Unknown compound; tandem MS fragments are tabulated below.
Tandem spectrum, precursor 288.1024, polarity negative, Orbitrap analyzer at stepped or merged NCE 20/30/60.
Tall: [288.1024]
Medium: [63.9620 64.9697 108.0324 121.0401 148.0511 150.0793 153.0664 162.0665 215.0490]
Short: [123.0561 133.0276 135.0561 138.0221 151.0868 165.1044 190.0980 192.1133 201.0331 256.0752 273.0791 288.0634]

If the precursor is [M-H]-, then M = 288.1024 + 1.0073 = 289.1097 Da.
Accurate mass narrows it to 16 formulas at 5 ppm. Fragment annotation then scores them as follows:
C11H19N3O4S +0.2 ppm, 94%
C9H13F2N7O2 -0.7 ppm, 74%
C10H17FN5O2P -2.5 ppm, 75%
C11H17ClFN5O -3.1 ppm, 73%
Peak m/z 64.9697 is consistent with HO2S-, a subformula of C11H19N3O4S but not of C10H17FN5O2P.
Best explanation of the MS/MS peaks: C11H19N3O4S (+0.2 ppm, RDBE 4).
Top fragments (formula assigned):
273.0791 C10H15N3O4S-, loss of a methyl radical (CH3)
256.0752 C10H14N3O3S-, loss of methanol (CH4O)
215.0490 C8H11N2O3S-, loss of C3H7NO
201.0331 C7H9N2O3S-, loss of C4H9NO
151.0868 C8H11N2O-, loss of C3H7NO3S
150.0793 C8H10N2O-, loss of C3H8NO3S
121.0401 C6H5N2O-, loss of C5H13NO3S
64.9697 HO2S-, loss of C11H17N3O2
63.9620 O2S-, loss of C11H18N3O2
Parts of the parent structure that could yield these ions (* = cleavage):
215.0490 *c1cnc(OC)cc1S(=O)(=O)NCC
121.0401 *Nc1cnc(OC)cc1*
All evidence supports C11H19N3O4S with the connectivity CCNS(=O)(=O)c1cc(OC)ncc1NCCOC.
